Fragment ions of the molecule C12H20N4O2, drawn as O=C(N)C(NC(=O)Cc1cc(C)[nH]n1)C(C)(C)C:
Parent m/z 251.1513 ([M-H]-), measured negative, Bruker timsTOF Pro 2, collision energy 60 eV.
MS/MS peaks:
m/z|Abundance
175.0626|96.4
134.0348|8.3
123.0563|4.7
121.0424|4.8
120.0558|39.7
119.0477|8.8
108.0326|4.8
98.0124|21.9
95.0611|15.4
95.0251|100.0
93.0452|14.0
81.0459|4.7
